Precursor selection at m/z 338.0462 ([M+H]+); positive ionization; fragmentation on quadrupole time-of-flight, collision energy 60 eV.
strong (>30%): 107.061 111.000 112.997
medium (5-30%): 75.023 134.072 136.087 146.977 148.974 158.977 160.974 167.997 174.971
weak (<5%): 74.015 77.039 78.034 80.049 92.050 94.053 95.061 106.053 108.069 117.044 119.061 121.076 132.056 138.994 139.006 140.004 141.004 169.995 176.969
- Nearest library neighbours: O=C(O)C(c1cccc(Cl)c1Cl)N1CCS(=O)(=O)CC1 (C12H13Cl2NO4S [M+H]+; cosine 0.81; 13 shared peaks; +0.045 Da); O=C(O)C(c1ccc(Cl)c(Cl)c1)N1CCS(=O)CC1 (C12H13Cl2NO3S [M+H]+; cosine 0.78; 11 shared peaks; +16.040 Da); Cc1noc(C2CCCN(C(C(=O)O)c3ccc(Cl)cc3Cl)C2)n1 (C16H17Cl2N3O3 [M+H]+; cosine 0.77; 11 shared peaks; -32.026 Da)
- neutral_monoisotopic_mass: 337.0385
- Which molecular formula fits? C15H13Cl2N3O2
- Can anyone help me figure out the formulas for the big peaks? 158.977 C7H5Cl2+; 146.977 C6H5Cl2+; 111.000 C6H4Cl+; 107.061 C6H7N2+; 75.023 C6H3+
- Present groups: carboxylic acid, tertiary amine, benzene ring, aryl chloride
- Please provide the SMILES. O=C(O)C(c1cccc(Cl)c1Cl)N1CCc2nccnc2C1
